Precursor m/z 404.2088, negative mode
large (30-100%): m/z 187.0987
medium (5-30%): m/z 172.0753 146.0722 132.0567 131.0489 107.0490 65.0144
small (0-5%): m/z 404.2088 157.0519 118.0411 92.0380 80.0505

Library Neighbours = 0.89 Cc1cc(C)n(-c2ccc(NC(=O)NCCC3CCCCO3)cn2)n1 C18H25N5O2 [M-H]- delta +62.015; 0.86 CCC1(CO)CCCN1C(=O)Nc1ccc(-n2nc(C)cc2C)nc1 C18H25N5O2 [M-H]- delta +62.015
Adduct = [M-H]-
Neutral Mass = 405.2165
Formula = C23H27N5O2
Smiles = COc1cccc(CC2CCCN2C(=O)Nc2ccc(-n3nc(C)cc3C)nc2)c1
Instrument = Orbitrap ID-X, MSn scans merged into one pseudo-MS2
Collision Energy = merged NCE 20/30/40/60
